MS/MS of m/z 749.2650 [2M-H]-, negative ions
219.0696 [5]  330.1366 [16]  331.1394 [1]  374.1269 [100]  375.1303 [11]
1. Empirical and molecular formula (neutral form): C19H22ClN3O3
2. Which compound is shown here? 1-{1-[(2-chlorophenyl)methyl]-3,5-dimethyl-1H-pyrazole-4-carbonyl}piperidine-4-carboxylic acid
3. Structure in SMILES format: C(c1ccccc1Cl)n1nc(C)c(C(=O)N2CCC(C(=O)O)CC2)c1C
4. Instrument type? Bruker timsTOF Pro 2
5. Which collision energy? 60 eV
6. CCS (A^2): 268.2
